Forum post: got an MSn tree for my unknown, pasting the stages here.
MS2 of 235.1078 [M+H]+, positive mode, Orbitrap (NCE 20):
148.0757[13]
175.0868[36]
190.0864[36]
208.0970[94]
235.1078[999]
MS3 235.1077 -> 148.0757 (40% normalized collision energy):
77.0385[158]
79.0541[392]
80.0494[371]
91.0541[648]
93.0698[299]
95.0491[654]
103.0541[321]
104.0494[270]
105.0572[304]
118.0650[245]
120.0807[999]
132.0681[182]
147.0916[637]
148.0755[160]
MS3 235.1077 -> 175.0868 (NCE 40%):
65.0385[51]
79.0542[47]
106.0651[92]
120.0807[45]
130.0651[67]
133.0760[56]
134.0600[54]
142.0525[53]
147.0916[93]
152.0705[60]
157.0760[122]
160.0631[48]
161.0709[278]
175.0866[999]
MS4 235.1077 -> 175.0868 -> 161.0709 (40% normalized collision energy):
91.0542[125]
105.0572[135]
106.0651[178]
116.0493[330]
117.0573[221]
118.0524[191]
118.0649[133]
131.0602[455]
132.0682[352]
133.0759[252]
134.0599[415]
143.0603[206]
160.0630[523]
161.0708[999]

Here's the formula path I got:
C12H15N2O3+ -(C2H4O2)-> C10H11N2O+ -(CH2)-> C9H9N2O+
FORMULA: C12H14N2O3
SMILES: c12c(C)noc1nc(C)c(CCC(=O)O)c2C
